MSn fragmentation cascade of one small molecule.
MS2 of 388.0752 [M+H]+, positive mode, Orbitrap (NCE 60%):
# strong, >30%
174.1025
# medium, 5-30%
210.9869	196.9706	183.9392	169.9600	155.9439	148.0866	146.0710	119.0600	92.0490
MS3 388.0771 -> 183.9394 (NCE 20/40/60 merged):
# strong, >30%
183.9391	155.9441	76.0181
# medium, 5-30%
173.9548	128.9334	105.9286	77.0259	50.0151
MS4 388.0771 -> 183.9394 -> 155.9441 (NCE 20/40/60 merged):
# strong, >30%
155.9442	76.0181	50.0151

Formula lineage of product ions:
C17H19BrN5O+ -(C11H16N4)-> C6H3BrNO+ -(CO)-> C5H3BrN+
{"formula": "C17H18BrN5O", "smiles": "O=C(c1cncc(Br)c1)N(C)C1CN(c2cc3c(nn2)CCC3)C1"}
